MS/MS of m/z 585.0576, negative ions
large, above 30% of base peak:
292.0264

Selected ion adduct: [2M-H]-. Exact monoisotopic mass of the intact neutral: 293.0333. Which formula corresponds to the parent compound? C11H10F3NO3S. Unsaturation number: 6. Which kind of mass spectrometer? Bruker timsTOF Pro 2. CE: 20 eV. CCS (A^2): 232.2.
